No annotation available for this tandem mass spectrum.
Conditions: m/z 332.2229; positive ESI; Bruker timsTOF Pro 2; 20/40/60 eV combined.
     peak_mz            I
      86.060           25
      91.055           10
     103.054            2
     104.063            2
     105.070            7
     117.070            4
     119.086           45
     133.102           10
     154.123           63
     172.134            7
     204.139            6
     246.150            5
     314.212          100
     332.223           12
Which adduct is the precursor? [M+H]+. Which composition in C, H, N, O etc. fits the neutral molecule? C20H29NO3. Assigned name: 3-(4-ethylphenyl)-1-[3-(2-hydroxycyclopentyl)morpholin-4-yl]propan-1-one. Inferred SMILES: CCc1ccc(CCC(=O)N2CCOCC2C2CCCC2O)cc1.
